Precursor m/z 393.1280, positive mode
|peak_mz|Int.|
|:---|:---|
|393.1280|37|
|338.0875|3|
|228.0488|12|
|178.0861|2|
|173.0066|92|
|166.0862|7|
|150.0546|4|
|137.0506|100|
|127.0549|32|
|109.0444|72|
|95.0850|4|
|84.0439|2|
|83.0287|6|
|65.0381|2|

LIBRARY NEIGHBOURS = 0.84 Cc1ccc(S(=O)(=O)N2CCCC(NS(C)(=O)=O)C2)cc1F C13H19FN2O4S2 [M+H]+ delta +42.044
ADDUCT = [M+H]+
CANDIDATE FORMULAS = C19H21FN2O4S (+0.3 ppm), C14H31Cl2N2O2PS (-3.5 ppm), C18H26ClFO4S (-4.4 ppm), C19H24ClF3OS (+4.8 ppm); 82 CHNOPSFCl formulas within 5 ppm
FORMULA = C19H21FN2O4S
GROUPS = sulfonamide; benzene ring; pyridine; aryl fluoride
SMILES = Cc1cc(S(=O)(=O)N2CC(Oc3cc(C)n(C4CC4)c(=O)c3)C2)ccc1F
INSTRUMENT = Orbitrap ID-X
COLLISION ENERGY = stepped or merged NCE 20/30/45/60
